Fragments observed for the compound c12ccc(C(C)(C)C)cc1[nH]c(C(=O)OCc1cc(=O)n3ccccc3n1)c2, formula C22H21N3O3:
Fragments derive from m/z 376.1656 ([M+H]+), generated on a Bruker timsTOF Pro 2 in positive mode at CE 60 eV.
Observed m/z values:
200.1073 27 C13H14NO+
185.0842 3 C12H11NO+
172.1126 5 C12H14N+
157.0891 100 C11H11N+
156.0812 2 C11H10N+
145.1017 7
142.0655 2
130.0779 3
CCS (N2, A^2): 202.7
